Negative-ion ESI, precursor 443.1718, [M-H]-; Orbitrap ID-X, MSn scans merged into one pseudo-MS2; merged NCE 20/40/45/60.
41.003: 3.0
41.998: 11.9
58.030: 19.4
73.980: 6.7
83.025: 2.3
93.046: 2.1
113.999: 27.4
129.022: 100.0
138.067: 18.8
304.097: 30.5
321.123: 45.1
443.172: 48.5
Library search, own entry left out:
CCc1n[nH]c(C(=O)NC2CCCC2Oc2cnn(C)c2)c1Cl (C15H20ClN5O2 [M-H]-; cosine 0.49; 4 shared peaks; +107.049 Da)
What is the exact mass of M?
444.1789
Formula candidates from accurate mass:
C20H25ClN8O2 (+0.4 ppm), C20H24F4N4O3 (+1.4 ppm), C16H29F5O8 (+1.8 ppm), C19H37ClO5S2 (+4.5 ppm), C25H29FO4S (+4.5 ppm); 101 CHNOPSFCl formulas within 5 ppm
Empirical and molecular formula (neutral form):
C20H25ClN8O2
Notes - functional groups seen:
amide; pyrrolidine; pyrazole; aryl chloride
Assigned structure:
CCc1n[nH]c(C(=O)N2CC(NC(=O)CCc3cn[nH]c3)C(c3cnn(C)c3)C2)c1Cl
